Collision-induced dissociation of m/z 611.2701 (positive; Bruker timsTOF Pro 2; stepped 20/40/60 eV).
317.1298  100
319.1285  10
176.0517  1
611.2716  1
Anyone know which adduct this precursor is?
[2M+Na]+
Determine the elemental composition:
C15H22N2O2S
Elemental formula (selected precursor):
C30H44N4NaO4S2+
Q: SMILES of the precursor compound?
CC(NC(=O)N1CCCC1c1cccs1)C1CCCO1
